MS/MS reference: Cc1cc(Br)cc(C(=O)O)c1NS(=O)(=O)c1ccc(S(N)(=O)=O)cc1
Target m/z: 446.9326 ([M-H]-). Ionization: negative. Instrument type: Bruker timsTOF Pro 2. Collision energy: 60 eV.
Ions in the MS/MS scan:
78.920=100
156.013=67
172.008=66
79.981=19
155.005=18
139.994=15
77.965=15
260.010=12
78.974=9
183.977=2
Collision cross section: 176.3
